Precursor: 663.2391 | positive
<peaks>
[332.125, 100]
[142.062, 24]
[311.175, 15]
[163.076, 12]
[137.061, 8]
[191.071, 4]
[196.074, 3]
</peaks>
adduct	[2M+H]+
neutral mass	331.1168
formula	C16H17N3O5
precursor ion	C32H35N6O10+
fragments	332.125 C16H18N3O5+, 191.071 C11H11O3+, 163.076 C10H11O2+, 142.062 C5H8N3O2+, 137.061 C8H9O2+
name	2-[4-(7-methoxy-3,4-dihydro-2H-1-benzopyran-3-amido)-1H-pyrazol-1-yl]acetic acid
smiles	COc1ccc2c(c1)OCC(C(=O)Nc1cnn(CC(=O)O)c1)C2
instrument	Bruker timsTOF Pro 2
collision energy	stepped 20/40/60 eV
ccs	248.1
